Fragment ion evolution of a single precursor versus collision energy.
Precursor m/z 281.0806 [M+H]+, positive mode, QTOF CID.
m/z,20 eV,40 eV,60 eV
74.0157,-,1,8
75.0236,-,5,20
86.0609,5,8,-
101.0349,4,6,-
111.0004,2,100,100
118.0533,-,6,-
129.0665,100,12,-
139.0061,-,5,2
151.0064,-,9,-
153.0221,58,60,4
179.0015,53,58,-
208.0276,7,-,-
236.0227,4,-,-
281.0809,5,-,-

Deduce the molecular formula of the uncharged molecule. C12H13ClN4O2. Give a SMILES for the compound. CCNC(=O)CNc1nc(-c2cccc(Cl)c2)no1.
